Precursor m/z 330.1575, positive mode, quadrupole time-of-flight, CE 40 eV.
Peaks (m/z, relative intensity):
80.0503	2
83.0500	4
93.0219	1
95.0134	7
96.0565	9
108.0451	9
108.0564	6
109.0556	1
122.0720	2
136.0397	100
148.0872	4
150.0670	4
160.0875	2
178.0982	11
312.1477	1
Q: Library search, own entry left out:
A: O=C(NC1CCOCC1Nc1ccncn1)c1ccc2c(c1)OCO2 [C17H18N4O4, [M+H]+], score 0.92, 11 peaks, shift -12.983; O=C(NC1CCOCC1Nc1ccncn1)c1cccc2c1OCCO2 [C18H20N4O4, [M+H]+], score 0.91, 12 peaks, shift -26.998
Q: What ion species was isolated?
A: [M+H]+
Q: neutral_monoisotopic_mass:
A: 329.1488
Q: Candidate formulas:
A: C15H27Cl2F2N (+4.1 ppm), C16H19N5O3 (+4.4 ppm), C16H27NO2S2 (+5.8 ppm), C13H23N5O3S (-5.9 ppm); 40 CHNOPSFCl formulas within 10 ppm
Q: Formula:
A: C16H19N5O3
Q: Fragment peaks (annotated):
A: 178.0982 C9H12N3O+; 136.0397 C7H6NO2+; 96.0565 C4H6N3+
Q: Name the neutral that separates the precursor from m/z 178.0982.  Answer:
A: C7H8N2O2
Q: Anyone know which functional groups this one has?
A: amide, methoxy, pyridine, pyrimidine
Q: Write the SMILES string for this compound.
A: COc1ccc(C(=O)NC2CCOCC2Nc2ccncn2)cn1
Q: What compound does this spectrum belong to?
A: 6-methoxy-N-[(3S,4S)-3-[(pyrimidin-4-yl)amino]oxan-4-yl]pyridine-3-carboxamide
